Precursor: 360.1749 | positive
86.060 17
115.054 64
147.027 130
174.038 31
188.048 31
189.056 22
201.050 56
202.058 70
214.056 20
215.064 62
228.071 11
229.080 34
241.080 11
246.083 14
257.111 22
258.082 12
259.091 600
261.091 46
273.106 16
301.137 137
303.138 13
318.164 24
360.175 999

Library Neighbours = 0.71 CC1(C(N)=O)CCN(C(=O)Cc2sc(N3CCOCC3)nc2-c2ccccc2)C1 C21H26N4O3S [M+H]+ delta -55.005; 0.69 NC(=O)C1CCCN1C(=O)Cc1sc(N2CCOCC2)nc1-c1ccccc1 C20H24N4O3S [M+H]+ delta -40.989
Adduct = [M+H]+
Neutral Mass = 359.1667
Candidate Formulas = C10H26ClN7O5 (-2.1 ppm), C19H25N3O2S (+2.4 ppm), C18H30ClNO2S (-2.7 ppm), C21H23F2NO2 (-5.7 ppm), C16H26F5NS (-8.3 ppm); 64 CHNOPSFCl formulas within 10 ppm
Formula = C19H25N3O2S
Precursor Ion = C19H26N3O2S+
Smiles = CC(=O)NC(C)CCc1ccc(-c2csc(N3CCOCC3)n2)cc1
Instrument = Bruker timsTOF Pro 2
Collision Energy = stepped 20/40/60 eV
Ccs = 182.4
